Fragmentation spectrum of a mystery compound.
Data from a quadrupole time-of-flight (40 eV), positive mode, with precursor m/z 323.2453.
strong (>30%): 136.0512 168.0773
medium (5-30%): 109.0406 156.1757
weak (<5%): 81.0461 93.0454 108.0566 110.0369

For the [M+H]+ case the neutral comes to 323.2453 - 1.0073 = 322.2380 Da.
Filtering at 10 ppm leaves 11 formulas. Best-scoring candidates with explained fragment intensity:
C10H30N10S +1.4 ppm, 62%
C15H35N2O3P -1.6 ppm, 45%
C17H30N4O2 +3.6 ppm, 100%
C12H31ClN8 +6.2 ppm, 96%
C10H27FN10O +8.3 ppm, 64%
Given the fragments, C17H30N4O2 is the most plausible formula (+3.6 ppm; RDBE 5).
Which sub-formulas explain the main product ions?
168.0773 C7H10N3O2+, loss of C10H21N
156.1757 C10H22N+, loss of C7H9N3O2
136.0512 C6H6N3O+, loss of C11H25NO
109.0406 C5H5N2O+, loss of C12H26N2O
Substructures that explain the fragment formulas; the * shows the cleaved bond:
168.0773 *C(=O)Nc1cnn(CCOC)c1
156.1757 *N1CCCC(C(C)(C)C)CC1
136.0512 *CCn1cc(NC(*)=O)cn1
109.0406 *OCCn1cc(*)cn1
Spectrum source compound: COCCn1cc(NC(=O)N2CCCC(C(C)(C)C)CC2)cn1, C17H30N4O2.
